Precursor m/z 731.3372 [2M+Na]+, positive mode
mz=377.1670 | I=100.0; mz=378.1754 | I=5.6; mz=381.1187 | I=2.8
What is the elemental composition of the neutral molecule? C18H24F2N2O3. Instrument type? Bruker timsTOF Pro 2. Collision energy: 20 eV. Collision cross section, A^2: 268.4.
